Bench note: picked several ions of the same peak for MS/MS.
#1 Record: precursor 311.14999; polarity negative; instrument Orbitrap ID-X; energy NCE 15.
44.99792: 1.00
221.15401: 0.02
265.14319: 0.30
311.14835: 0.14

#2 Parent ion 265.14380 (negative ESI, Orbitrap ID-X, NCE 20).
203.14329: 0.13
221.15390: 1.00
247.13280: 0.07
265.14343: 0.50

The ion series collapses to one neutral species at 266.1518 from 311.14999 as [M+HCOO]-, 266.1511 from 265.14380 as [M-H]-.
Formula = C15H22O4
Fragments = from the [M+HCOO]- precursor, 44.99792 CHO2-
Class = Lipids and lipid-like molecules > Prenol lipids > Terpene lactones
Np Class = Terpenoids > Sesquiterpenoids > Lactarane sesquiterpenoids
Smiles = CC1(C)CC2C(O)C3=C(CC(C)(O)C2C1)C(=O)OC3
Name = 5,9-dihydroxy-5,7,7-trimethyl-4,5a,6,8,8a,9-hexahydro-1H-azuleno[5,6-c]furan-3-one
